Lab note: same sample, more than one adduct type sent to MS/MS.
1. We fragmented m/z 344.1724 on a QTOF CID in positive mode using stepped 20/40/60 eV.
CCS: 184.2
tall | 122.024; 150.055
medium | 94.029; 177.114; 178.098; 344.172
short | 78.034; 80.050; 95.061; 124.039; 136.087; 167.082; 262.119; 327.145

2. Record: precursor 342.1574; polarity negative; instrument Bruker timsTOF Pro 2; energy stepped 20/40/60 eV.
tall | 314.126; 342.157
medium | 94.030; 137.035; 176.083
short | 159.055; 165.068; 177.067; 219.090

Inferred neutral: 343.1651 from 344.1724 as [M+H]+, 343.1647 from 342.1574 as [M-H]-
Formula: C17H21N5O3
Fragments: from the [M-H]- precursor, 314.126 C15H16N5O3-; 177.067 C9H9N2O2-; 176.083 C9H10N3O-; 137.035 C6H5N2O2-; 94.030 C5H4NO-
Smiles: CCOc1ncccc1C(=O)NC1CCC(=O)NC1c1ccnn1C
